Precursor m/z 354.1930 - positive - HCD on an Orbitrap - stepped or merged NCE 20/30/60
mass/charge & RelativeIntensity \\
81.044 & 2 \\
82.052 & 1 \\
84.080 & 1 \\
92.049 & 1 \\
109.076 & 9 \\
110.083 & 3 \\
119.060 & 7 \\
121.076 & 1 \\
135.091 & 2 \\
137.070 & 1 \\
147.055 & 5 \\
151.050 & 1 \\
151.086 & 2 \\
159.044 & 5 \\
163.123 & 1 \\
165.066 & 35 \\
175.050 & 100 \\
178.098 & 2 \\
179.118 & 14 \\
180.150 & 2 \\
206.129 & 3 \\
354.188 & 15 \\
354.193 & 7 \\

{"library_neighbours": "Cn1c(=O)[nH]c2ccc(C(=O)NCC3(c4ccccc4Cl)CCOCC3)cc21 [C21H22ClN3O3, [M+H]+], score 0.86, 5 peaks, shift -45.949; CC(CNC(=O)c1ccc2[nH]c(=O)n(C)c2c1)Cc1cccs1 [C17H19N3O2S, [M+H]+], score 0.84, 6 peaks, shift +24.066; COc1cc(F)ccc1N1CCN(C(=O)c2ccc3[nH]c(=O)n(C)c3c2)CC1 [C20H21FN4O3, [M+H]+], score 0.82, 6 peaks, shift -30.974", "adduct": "[M+H]+", "neutral_mass": "353.1852", "formula": "C19H23N5O2", "fragments": "175.050 C9H7N2O2+; 147.055 C8H7N2O+; 119.060 C7H7N2+; 109.076 C6H9N2+", "groups": "amide; benzene ring; piperidine; imidazole; pyrazole", "smiles": "CCn1cc(C2CCN(C(=O)c3ccc4[nH]c(=O)n(C)c4c3)CC2)cn1"}
